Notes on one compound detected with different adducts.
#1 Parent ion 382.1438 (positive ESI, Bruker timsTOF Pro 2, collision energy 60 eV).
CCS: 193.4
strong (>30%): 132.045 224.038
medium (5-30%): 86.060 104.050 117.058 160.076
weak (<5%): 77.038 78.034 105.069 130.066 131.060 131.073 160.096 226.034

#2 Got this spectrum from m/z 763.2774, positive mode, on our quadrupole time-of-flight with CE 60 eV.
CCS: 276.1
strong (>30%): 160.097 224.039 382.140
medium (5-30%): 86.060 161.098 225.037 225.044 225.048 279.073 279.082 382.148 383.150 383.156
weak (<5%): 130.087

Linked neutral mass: 381.1365 from 382.1438 as [M+H]+; 381.1351 from 763.2774 as [2M+H]+
FORMULA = C17H23N3O5S
FRAGMENTS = from the [M+H]+ precursor, 224.038 C10H10NO3S+; 132.045 C8H6NO+; 117.058 C8H7N+; 104.050 C7H6N+; 86.060 C4H8NO+
NAME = 2-({1-[4-(1,1-dioxo-1lambda6,2-thiazolidin-2-yl)benzoyl]azetidin-3-yl}oxy)-N,N-dimethylacetamide
SMILES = c1cc(C(=O)N2CC(OCC(=O)N(C)C)C2)ccc1N1CCCS1(=O)=O
